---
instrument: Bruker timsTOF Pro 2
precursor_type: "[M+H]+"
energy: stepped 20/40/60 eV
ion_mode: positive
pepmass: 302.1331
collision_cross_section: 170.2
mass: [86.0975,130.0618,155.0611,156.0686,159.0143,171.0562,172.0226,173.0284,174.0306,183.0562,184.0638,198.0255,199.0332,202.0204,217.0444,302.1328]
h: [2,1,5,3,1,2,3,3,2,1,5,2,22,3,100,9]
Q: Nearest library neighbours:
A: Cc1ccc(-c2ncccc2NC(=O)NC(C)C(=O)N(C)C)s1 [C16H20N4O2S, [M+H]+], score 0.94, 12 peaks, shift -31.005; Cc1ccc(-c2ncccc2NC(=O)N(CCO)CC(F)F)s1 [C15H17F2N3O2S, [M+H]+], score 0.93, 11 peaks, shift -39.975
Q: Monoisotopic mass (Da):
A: 301.1249
Q: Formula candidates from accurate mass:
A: C13H20FN3O2S (-0.7 ppm), C15H24ClNOS (-3.0 ppm), C16H19N3OS (+3.1 ppm), C9H20FN3O7 (-9.0 ppm); 31 CHNOPSFCl formulas within 10 ppm
Q: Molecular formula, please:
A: C16H19N3OS
Q: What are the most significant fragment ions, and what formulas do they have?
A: 217.0444 C11H9N2OS+, 199.0332 C11H7N2S+, 173.0284 C10H7NS+
Q: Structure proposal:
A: CCN(C(=O)Nc1cccnc1-c1ccc(C)s1)C1CC1
